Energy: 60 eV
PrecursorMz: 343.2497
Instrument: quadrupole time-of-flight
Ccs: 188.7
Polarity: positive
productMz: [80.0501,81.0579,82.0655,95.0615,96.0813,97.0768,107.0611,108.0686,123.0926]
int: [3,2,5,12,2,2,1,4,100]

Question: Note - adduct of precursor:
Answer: [M+H]+
Question: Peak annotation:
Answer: 123.0926 C7H11N2+, 108.0686 C6H8N2+, 95.0615 C5H7N2+, 82.0655 C5H8N+
Question: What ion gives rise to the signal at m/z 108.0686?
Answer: C6H8N2+
Question: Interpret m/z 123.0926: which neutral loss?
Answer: C13H20N2O
Question: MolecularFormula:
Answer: C20H30N4O
Question: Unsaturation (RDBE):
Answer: 8
Question: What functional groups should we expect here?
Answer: secondary amine, tertiary amine, benzene ring, morpholine, pyrazole
Question: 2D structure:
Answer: N(Cc1cn(C)nc1CC)CC1OCCN(CC)C1c1ccccc1
